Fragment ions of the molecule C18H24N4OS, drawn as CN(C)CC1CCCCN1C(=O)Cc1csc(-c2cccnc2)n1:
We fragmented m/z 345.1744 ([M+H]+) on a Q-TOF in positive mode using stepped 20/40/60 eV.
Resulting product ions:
tall [above 30% of base peak] | 300.1180
medium [5-30%] | 98.0971	175.0332	345.1756
short [below 5%] | 203.0289
Ion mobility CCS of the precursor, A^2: 178.3
